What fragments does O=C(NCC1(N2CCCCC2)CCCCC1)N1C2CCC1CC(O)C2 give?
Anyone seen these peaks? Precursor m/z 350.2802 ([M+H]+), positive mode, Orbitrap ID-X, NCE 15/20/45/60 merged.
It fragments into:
350.2797	72	C20H36N3O2+
265.1915	35	C15H25N2O2+
223.1807	11	C13H23N2O+
154.0864	48	C8H12NO2+
136.0759	13	C8H10NO+
128.1071	9	C7H14NO+
112.0757	3	C6H10NO+
111.0805	4	C7H11O+
110.0601	5	C6H8NO+
95.0855	5	C7H11+
95.0492	5	C6H7O+
93.0699	100	C7H9+
91.0542	15	C7H7+
86.0964	33	C5H12N+
82.0651	3	C5H8N+
67.0542	5	C5H7+
